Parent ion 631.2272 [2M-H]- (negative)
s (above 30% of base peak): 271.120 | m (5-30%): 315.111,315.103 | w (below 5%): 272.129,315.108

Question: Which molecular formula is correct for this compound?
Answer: C15H16N4O4
Question: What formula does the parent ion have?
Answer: C30H31N8O8-
Question: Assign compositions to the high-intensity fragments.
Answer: 271.120 C14H15N4O2-
Question: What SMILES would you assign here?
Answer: O=C(O)c1cccc(C(=O)N2CCCC(c3nc(=O)[nH][nH]3)C2)c1
Question: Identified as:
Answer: 3-[3-(5-oxo-2,5-dihydro-1H-1,2,4-triazol-3-yl)piperidine-1-carbonyl]benzoic acid
Question: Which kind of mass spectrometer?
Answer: Bruker timsTOF Pro 2
Question: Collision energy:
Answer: 60 eV
Question: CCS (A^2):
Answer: 241.6
